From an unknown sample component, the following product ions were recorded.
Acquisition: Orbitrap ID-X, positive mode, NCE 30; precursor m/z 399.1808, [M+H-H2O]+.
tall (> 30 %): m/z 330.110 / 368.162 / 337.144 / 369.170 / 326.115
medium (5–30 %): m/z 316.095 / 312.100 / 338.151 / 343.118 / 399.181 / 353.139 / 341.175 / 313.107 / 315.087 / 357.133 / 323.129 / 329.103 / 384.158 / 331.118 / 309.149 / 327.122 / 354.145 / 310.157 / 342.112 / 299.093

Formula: C23H28O7. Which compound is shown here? Schisandrol B. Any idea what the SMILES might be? COc1cc2c(c(OC)c1OC)-c1c(cc3c(c1OC)OCO3)CC(C)C(C)(O)C2. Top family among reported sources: Schisandraceae.
